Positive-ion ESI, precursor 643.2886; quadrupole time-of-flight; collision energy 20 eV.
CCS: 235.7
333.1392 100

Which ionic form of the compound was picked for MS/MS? [2M+Na]+
Q: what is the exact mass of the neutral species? 310.1493
Which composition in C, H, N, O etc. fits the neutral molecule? C16H20F2N2O2
Index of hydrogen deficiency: 7
